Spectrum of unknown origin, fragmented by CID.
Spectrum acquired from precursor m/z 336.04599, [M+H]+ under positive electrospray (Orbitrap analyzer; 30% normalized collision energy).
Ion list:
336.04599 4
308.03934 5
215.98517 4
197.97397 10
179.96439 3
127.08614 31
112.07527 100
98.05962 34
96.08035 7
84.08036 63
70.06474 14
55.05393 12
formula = C13H14BrN5O
smiles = O=C(Cn1nnc(-c2ccc(Br)cc2)n1)N1CCCC1
